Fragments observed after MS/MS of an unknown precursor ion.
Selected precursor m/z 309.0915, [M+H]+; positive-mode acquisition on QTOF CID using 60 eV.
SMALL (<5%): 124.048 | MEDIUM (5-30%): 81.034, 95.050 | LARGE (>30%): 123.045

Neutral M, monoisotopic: 308.0831. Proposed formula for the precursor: C14H17N2O4S+. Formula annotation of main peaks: 123.045 C7H7O2+, 95.050 C6H7O+, 81.034 C5H5O+. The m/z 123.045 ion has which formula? C7H7O2+. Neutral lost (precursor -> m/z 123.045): C7H10N2O2S. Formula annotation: C14H16N2O4S. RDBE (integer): 8. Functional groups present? ester, amide, furan, thiazole. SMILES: O=C(NCc1nc(C(=O)OCC)cs1)c1cc(C)oc1C.
